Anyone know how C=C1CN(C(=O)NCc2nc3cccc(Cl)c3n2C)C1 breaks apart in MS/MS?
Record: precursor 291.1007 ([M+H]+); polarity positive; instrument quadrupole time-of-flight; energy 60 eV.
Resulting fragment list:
strong, over 30%: m/z 179.0378 [C9H8ClN2+]
medium, 5 to 30%: m/z 116.0504 [C8H6N+]	117.0551	137.0032	143.0612 [C9H7N2+]	144.0687 [C9H8N2+]	163.0069 [C8H4ClN2+]	164.0140
CCS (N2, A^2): 166.8
